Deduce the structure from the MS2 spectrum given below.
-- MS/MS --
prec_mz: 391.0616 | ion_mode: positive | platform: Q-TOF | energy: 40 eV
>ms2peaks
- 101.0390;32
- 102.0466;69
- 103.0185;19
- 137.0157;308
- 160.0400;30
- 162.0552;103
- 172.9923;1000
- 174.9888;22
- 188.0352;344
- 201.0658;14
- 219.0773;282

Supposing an [M+H]+ ion, M works out to 391.0616 - 1.0073 = 390.0543 Da.
Candidate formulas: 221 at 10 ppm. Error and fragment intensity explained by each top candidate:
C14H13ClF2N4O5 +0.2 ppm, 100%
C13H13F3N6OS2 -0.3 ppm, 100%
C12H16Cl2N8OS -0.4 ppm, 100%
C13H13F2N4O6P +0.6 ppm, 100%
C19H16Cl2N2O3 +1.3 ppm, 100%
Equal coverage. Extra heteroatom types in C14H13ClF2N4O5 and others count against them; C19H16Cl2N2O3 stands (+1.3 ppm, RDBE 12).
Identify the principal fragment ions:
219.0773 C11H11N2O3+, loss of C8H6Cl2
188.0352 C10H6NO3+, loss of C9H11Cl2N
172.9923 C8H7Cl2+, loss of C11H10N2O3
162.0552 C9H8NO2+, loss of C10H9Cl2NO
137.0157 C8H6Cl+, loss of C11H11ClN2O3
102.0466 C8H6+, loss of C11H11Cl2N2O3
101.0390 C8H5+, loss of C11H12Cl2N2O3
Fragment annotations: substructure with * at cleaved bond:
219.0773 *N(C)C(=O)c1ccc2c(c1)C(=O)N(C)C2=O
188.0352 *C(=O)c1ccc2c(c1)C(=O)N(C)C2=O
172.9923 *C(C)c1ccc(Cl)cc1Cl
162.0552 *c1ccc2c(c1)C(=O)N(C)C2=O
With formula C19H16Cl2N2O3, the structure that explains the spectrum is c12cc(C(=O)N(C)C(C)c3ccc(Cl)cc3Cl)ccc1C(=O)N(C)C2=O.
